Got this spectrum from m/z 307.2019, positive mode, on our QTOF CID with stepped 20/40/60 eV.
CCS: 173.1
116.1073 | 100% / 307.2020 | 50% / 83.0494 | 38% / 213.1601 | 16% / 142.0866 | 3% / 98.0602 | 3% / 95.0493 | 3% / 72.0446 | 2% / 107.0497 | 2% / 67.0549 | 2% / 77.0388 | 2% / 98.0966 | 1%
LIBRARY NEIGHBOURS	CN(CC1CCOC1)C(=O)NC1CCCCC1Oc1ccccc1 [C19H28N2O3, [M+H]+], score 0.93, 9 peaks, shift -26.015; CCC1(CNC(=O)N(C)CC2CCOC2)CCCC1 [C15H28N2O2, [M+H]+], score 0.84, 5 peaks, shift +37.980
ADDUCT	[M+H]+
CANDIDATE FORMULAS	C17H26N2O3 (+0.9 ppm), C15H31O4P (-4.5 ppm), C16H31ClO3 (-5.1 ppm); 14 CHNOPSFCl formulas within 10 ppm
FORMULA	C17H26N2O3
FRAGMENTS	213.1601 C11H21N2O2+, 142.0866 C7H12NO2+, 116.1073 C6H14NO+, 83.0494 C5H7O+
RDBE	6
SMILES	CC(NC(=O)N(C)CC1CCOC1)C(C)Oc1ccccc1
